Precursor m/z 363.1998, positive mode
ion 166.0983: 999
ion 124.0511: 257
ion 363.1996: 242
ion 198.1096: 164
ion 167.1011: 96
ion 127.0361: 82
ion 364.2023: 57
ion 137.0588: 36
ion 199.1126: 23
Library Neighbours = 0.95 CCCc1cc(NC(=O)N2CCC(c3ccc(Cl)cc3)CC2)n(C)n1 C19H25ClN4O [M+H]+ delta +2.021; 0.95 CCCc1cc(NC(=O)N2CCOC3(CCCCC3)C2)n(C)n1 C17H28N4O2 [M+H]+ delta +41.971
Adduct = [M+H]+
Neutral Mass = 362.1918
Formula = C19H24F2N4O
Smiles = CCCc1cc(NC(=O)N2CCCC(c3cc(F)ccc3F)C2)n(C)n1
Instrument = Bruker timsTOF Pro 2
Collision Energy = 20/40/60 eV combined
Ccs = 191.1
